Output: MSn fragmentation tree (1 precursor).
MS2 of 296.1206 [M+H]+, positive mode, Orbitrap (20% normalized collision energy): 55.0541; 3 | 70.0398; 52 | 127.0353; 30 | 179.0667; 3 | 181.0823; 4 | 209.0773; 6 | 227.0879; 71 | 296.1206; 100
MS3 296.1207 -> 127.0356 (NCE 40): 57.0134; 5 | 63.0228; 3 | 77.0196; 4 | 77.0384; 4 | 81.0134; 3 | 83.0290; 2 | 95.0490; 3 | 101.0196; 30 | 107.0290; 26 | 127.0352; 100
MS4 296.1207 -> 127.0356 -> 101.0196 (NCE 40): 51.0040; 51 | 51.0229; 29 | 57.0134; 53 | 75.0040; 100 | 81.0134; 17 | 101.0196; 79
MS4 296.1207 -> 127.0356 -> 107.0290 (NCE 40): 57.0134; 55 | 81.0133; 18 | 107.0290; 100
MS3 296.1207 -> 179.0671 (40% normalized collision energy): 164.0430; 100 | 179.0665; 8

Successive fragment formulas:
C14H16F2N3O2+ -(C7H11N3O2)-> C7H5F2+ -(C2H2)-> C5H3F2+
C14H16F2N3O2+ -(C7H11N3O2)-> C7H5F2+ -(FH)-> C7H4F+
C14H16F2N3O2+ -(C3H7N3O2)-> C11H9F2+
1. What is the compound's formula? C14H15F2N3O2
2. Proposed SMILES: OCC1COC(Cn2cncn2)(c2ccc(F)cc2F)C1
